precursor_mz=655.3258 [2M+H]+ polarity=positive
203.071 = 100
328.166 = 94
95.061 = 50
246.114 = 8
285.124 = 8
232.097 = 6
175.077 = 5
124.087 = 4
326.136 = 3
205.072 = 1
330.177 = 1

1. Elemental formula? C18H21N3O3
2. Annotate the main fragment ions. 328.166 C18H22N3O3+, 246.114 C14H16NO3+, 232.097 C13H14NO3+, 203.071 C12H11O3+, 175.077 C11H11O2+, 124.087 C6H10N3+, 95.061 C5H7N2+
3. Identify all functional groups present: amide; benzene ring; pyrazole
4. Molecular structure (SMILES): CCOc1ccc2c(c1)C=C(C(=O)N(C)Cc1cnn(C)c1)CO2
5. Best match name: 6-ethoxy-N-methyl-N-[(1-methyl-1H-pyrazol-4-yl)methyl]-2H-chromene-3-carboxamide
6. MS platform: Bruker timsTOF Pro 2
7. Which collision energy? 20/40/60 eV combined
8. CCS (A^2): 254.6
